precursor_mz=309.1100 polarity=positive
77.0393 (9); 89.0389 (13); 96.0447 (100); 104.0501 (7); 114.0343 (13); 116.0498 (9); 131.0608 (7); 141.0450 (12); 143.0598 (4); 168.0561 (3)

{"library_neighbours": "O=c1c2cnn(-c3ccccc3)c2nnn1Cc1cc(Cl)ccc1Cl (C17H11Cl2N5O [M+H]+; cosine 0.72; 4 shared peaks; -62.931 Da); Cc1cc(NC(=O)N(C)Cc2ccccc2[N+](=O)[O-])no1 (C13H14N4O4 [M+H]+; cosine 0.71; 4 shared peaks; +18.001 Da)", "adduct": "[M+H]+", "formula": "C15H12N6O2", "diagnostic_ions": "77.0393 = phenyl", "groups": "benzene ring, pyrimidine", "smiles": "Cc1cnc(Cn2cnc3c(nnn3-c3ccccc3)c2=O)o1", "instrument": "Bruker timsTOF Pro 2", "collision_energy": "60 eV", "ccs": "175.6"}
